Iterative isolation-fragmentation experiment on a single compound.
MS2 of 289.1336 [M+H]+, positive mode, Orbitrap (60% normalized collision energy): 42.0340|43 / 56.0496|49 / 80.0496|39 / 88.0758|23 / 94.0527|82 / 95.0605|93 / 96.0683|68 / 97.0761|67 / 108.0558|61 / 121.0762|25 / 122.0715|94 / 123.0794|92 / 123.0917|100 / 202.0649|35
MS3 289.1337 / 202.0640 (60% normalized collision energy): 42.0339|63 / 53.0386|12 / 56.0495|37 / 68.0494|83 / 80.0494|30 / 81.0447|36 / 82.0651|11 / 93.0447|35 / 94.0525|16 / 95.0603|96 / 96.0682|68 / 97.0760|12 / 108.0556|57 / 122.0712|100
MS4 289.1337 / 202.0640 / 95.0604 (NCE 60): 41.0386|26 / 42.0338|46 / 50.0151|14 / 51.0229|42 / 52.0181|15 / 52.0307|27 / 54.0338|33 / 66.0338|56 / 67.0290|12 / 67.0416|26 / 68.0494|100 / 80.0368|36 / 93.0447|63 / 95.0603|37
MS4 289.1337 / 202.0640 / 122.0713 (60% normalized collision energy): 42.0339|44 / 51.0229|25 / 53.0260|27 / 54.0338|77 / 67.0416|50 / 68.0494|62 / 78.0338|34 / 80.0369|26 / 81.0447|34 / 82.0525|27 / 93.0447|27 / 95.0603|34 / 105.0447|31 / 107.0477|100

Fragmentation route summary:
C11H21N4O3S+, minus C4H9NO gives C7H12N3O2S+, minus C2H5NO2S gives C5H7N2+
C11H21N4O3S+, minus C4H9NO gives C7H12N3O2S+, minus CH4O2S gives C6H8N3+
Q: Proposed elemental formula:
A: C11H20N4O3S
Q: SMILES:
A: Cc1nn(C)cc1C(C)NS(=O)(=O)N1CCOCC1
